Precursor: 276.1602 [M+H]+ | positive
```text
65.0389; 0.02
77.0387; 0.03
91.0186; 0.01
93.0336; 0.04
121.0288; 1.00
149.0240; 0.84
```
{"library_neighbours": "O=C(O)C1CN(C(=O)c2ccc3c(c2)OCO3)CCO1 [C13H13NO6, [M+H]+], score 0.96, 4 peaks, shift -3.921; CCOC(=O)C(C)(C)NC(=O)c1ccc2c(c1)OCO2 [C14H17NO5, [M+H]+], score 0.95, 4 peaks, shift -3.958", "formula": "C16H21NO3", "smiles": "CC(C)C1CCCCN1C(=O)c1ccc2c(c1)OCO2", "instrument": "Bruker timsTOF Pro 2", "collision_energy": "60 eV"}
